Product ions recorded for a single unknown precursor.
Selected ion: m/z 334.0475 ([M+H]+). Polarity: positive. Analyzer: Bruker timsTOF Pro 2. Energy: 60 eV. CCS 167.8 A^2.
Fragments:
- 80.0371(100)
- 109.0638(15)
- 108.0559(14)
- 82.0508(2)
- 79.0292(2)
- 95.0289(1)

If [M+H]+ is correct, the neutral compound is 334.0475 - 1.0073 = 333.0402 Da.
formula_candidates=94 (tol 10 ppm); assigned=C12H10F3N3O3S; error=+2.2 ppm; rdbe=8
Formulas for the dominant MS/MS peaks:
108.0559 C5H6N3+, loss of C7H5F3O3S
80.0371 C4H4N2+, loss of C8H7F3NO3S
Which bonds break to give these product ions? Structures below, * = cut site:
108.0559 *N(C)c1cnccn1
80.0371 *c1cnccn1
Compound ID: N-methyl-N-(pyrazin-2-yl)-3-(trifluoromethoxy)benzene-1-sulfonamide; molecular formula C12H10F3N3O3S; SMILES c1cncc(N(C)S(=O)(=O)c2cccc(OC(F)(F)F)c2)n1
